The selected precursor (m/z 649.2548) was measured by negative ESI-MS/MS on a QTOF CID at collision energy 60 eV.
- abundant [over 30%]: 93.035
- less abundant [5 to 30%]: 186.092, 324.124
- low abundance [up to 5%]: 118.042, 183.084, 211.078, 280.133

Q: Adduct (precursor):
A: [2M-H]-
Q: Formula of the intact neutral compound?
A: C19H19NO4
Q: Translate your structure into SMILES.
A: C(=O)(O)C1CCCN1C(=O)c1ccc(COc2ccccc2)cc1
